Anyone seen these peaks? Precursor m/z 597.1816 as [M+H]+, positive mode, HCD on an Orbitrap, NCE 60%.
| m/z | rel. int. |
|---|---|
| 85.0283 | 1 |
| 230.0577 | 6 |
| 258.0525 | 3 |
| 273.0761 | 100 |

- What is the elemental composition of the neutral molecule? C27H32O15
- Major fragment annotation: 273.0761 C15H13O5+; 258.0525 C14H10O5+; 230.0577 C13H10O4+
- What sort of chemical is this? Organoheterocyclic compounds / Naphthopyrans
- What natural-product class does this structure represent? Polyketides; Xanthones
- Any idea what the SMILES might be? COc1cc(OC2OC(COC3OC(CO)C(O)C(O)C3O)C(O)C(O)C2O)c2c(c1)cc(O)c1c(=O)cc(C)oc12
- Substance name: Isorubrofusarin-6-O-|A-gentiobioside
- Dominant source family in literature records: Fabaceae
